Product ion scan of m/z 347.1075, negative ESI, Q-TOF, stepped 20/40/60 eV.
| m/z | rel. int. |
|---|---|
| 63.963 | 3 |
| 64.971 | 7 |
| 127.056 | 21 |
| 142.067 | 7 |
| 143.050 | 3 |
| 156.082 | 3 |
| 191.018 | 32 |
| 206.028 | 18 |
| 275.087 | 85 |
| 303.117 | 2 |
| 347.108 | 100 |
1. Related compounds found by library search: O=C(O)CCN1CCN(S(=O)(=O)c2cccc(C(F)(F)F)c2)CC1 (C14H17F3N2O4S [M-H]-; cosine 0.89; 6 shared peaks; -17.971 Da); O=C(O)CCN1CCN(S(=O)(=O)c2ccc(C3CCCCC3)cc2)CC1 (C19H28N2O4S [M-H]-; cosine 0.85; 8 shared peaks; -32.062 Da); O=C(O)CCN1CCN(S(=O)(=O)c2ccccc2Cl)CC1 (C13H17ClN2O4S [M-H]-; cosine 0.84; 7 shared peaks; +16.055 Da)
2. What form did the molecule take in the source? [M-H]-
3. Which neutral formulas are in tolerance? C17H20N2O4S (+1.1 ppm), C20H17ClN4 (+1.7 ppm), C13H24F3O3PS (+3.4 ppm), C15H23ClFN2O2P (-6.3 ppm); 92 CHNOPSFCl formulas within 10 ppm
4. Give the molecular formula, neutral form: C17H20N2O4S
5. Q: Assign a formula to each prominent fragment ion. 275.087 C14H15N2O2S-; 191.018 C10H7O2S-; 127.056 C10H7-
6. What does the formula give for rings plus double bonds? 9
7. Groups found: carboxylic acid, tertiary amine, sulfonamide, benzene ring, piperazine
8. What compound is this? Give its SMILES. O=C(O)CCN1CCN(S(=O)(=O)c2ccc3ccccc3c2)CC1
